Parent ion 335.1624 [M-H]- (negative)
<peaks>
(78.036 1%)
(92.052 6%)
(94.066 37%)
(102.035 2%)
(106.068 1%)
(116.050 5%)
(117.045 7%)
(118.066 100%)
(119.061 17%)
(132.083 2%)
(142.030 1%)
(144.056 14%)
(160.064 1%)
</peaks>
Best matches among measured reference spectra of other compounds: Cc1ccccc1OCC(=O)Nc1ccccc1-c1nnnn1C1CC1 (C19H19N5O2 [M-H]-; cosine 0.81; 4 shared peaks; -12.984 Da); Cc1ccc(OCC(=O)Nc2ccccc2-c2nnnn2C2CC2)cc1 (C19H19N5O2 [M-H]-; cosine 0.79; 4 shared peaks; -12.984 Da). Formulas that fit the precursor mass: C10H21F5N6O (-0.1 ppm), C18H20N6O (-0.5 ppm), C17H25ClN4O (-6.0 ppm), C12H22F2N6O3 (-7.3 ppm); 39 CHNOPSFCl formulas within 10 ppm. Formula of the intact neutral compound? C18H20N6O. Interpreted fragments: 144.056 C8H6N3-, 119.061 C7H7N2-, 118.066 C8H8N-, 117.045 C7H5N2-, 94.066 C6H8N-. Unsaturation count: 12. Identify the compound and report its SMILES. Cc1cc(C(=O)Nc2ccc(Cc3nnn[nH]3)cc2)c(C)n1C1CC1. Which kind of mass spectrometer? Bruker timsTOF Pro 2. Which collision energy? 60 eV. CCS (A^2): 178.2.
